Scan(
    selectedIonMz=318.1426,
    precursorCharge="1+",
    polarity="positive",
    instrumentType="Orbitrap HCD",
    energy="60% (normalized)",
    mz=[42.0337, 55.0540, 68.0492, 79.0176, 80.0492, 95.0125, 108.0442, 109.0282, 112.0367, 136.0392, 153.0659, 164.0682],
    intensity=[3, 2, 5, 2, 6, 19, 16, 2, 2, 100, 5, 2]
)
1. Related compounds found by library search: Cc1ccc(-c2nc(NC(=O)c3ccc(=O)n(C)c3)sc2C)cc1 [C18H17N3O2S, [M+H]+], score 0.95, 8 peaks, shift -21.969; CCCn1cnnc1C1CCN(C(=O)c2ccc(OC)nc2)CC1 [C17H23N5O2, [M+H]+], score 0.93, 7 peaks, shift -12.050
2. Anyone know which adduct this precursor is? [M+H]+
3. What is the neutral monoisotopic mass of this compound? 317.1351
4. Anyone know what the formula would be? C14H18F3N3O2
5. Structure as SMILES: Cn1cc(C(=O)NC2CCN(CC(F)(F)F)CC2)ccc1=O
